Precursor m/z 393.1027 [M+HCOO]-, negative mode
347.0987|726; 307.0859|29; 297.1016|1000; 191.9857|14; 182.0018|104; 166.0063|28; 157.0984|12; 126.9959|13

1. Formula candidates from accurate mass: C15H19ClF2N2O3 (-2.1 ppm), C9H25N4O4PS2 (-2.8 ppm), C12H23Cl2FN2O4 (+7.5 ppm); 97 CHNOPSFCl formulas within 10 ppm
2. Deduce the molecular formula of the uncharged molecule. C15H19ClF2N2O3
3. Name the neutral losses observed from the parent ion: CH2O2 (formic acid from the adduct) to 347.0987
4. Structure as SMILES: CCC1COCCN1C(=O)NCc1cc(Cl)ccc1OC(F)F
5. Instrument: Bruker timsTOF Pro 2
6. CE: 20/40/60 eV combined
7. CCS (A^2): 183.7
